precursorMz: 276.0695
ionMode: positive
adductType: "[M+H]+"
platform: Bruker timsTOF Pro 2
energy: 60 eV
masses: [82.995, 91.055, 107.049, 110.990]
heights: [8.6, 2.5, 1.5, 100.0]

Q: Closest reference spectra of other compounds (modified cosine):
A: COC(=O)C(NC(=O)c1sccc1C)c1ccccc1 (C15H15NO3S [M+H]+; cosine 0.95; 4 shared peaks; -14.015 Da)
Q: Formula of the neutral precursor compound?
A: C14H13NO3S
Q: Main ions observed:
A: 110.990 C5H3OS+; 82.995 C4H3S+
Q: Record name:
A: 3-[4-(thiophene-2-amido)phenyl]propanoic acid
Q: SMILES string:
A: O=C(O)CCc1ccc(NC(=O)c2cccs2)cc1
